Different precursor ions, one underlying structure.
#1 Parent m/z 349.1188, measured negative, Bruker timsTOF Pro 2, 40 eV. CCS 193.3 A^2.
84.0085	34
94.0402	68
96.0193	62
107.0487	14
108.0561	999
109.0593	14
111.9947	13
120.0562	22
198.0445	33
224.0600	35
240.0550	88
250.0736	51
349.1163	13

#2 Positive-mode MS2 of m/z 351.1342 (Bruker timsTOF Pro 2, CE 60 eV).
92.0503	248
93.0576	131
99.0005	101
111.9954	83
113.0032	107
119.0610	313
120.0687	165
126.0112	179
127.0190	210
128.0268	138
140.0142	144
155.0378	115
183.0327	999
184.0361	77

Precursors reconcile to 350.1261 from 349.1188 as [M-H]-, 350.1269 from 351.1342 as [M+H]+.
FORMULA: C15H19ClN6O2
FRAGMENTS: from the [M-H]- precursor, 250.0736 C13H8N5O-, 240.0550 C10H11ClN3O2-, 108.0561 C5H6N3-, 96.0193 C3H2N3O-, 94.0402 C4H4N3-
SMILES: CN(C)c1ncc(C(=O)NCC2CCC(c3ncn[nH]3)O2)cc1Cl
